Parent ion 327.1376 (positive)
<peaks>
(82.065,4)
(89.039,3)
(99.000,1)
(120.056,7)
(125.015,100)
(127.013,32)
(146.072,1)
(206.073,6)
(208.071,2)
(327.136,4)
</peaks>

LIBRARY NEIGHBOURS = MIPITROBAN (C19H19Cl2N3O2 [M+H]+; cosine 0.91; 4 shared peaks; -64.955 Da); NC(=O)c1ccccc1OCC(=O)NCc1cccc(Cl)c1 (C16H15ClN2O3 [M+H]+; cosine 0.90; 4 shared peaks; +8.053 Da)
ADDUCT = [M+H]+
FORMULA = C18H19ClN4
SMILES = Clc1ccc(CN2CCC(c3nnc4ccccn34)CC2)cc1
NAME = 1-[(4-chlorophenyl)methyl]-4-{[1,2,4]triazolo[4,3-a]pyridin-3-yl}piperidine
INSTRUMENT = Bruker timsTOF Pro 2
COLLISION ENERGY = 40 eV
CCS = 177.5
